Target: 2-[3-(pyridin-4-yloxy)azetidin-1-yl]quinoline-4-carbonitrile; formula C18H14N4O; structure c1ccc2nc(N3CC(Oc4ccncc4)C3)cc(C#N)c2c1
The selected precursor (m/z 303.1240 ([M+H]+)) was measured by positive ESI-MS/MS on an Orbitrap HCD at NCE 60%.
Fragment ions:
strong (>30%): 171.0553
medium (5-30%): 153.0446 [C10H5N2+] 181.0761 [C12H9N2+] 182.0713 [C11H8N3+] 193.0634 [C12H7N3+] 208.0869 [C13H10N3+]
weak (<5%): 140.0494 [C10H6N+] 168.0682 [C11H8N2+] 206.0712 [C13H8N3+] 207.0791 [C13H9N3+]
